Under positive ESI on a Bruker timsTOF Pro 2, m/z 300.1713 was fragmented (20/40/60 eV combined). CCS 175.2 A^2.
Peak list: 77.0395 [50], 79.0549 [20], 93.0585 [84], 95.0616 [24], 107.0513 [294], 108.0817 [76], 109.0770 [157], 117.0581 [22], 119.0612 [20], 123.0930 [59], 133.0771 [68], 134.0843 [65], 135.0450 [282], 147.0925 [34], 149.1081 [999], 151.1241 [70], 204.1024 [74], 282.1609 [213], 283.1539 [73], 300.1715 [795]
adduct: [M+H]+
formula: C17H21N3O2
smiles: Cc1n[nH]c(C)c1C1CCCN1Cc1ccc(C(=O)O)cc1
